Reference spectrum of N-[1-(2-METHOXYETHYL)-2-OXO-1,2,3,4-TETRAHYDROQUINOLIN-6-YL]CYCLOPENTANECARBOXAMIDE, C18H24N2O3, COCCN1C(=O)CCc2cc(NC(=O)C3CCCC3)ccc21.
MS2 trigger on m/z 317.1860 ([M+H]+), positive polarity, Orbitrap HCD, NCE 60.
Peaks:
strong (>30%): 69.070 [C5H9+] 189.102 [C11H13N2O+] 285.160 [C17H21N2O2+]
medium (5-30%): 132.068 [C8H8N2+] 144.081 [C10H10N+] 147.092 [C9H11N2+] 161.107 [C10H13N2+] 257.165 [C16H21N2O+]
